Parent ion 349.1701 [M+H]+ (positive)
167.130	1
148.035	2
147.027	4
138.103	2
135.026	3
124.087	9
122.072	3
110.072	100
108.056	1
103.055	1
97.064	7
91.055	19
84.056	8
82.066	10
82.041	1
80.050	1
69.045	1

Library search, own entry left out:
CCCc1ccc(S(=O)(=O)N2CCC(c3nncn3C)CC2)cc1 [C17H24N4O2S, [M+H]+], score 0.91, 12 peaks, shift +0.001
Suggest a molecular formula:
C17H24N4O2S
Which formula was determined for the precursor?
C17H25N4O2S+
Which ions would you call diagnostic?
91.055 = benzyl/tropylium
Suggested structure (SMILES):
C1(c2nncn2C)CCN(S(=O)(=O)c2ccccc2C(C)C)CC1
Instrument:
Bruker timsTOF Pro 2
CE:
60 eV
CCS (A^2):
181.2
